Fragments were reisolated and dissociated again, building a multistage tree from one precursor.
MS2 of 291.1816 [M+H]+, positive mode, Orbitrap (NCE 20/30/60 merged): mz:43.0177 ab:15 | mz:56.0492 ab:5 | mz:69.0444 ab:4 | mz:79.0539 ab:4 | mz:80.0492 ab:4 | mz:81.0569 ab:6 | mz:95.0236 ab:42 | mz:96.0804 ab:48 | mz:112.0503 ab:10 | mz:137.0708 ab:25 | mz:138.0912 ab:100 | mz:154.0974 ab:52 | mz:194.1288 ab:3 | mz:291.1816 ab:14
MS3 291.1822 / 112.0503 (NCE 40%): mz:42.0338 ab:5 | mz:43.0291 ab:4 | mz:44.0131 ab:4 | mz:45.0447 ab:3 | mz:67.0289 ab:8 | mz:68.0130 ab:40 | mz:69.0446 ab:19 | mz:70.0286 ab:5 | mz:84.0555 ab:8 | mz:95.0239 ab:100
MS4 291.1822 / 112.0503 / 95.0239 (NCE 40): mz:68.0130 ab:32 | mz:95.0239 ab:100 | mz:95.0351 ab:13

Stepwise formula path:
C15H23N4O2+, minus C11H17NO gives C4H6N3O+, minus H3N gives C4H3N2O+
Q: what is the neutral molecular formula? C15H22N4O2
Tentative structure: Cc1noc(C)c1C(C)(C)NC(=O)c1cnn(C(C)C)c1
